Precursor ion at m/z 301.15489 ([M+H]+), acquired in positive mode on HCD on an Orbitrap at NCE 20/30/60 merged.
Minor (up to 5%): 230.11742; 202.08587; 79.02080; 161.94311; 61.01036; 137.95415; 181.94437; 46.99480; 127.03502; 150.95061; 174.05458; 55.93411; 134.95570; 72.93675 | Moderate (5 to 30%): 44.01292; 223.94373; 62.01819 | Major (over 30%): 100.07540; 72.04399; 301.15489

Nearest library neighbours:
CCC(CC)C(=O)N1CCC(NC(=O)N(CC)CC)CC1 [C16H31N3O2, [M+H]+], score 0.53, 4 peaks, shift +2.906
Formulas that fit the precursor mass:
C17H20N2O3 (+0.7 ppm), C15H22F2N2S (+1.5 ppm), C10H26ClN4O2P (-1.9 ppm), C11H26Cl2N4O (-2.5 ppm), C13H24F3O2P (+3.4 ppm); 16 CHNOPSFCl formulas within 5 ppm
Elemental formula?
C17H20N2O3
Major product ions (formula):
100.07540 C5H10NO+; 72.04399 C3H6NO+
SMILES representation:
CCN(CC)C(=O)Oc1cc(=O)n2c3c(cccc13)CCC2
